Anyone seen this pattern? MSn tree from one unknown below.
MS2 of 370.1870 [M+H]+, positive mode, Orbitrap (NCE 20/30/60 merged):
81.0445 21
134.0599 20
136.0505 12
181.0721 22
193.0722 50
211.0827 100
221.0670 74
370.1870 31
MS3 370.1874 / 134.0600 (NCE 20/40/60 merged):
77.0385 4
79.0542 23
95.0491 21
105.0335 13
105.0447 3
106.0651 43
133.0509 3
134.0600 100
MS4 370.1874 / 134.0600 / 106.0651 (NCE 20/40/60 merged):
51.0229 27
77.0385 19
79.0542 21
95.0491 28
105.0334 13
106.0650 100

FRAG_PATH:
C19H24N5O3+, minus C11H16N4O2 gives C8H8NO+, minus CO gives C7H8N+
FORMULA: C19H23N5O3
CLASS: Purines and purine derivatives
SMILES: CCC(C)c1ccc(NC(=O)Cn2cnc3c2c(=O)n(C)c(=O)n3C)cc1
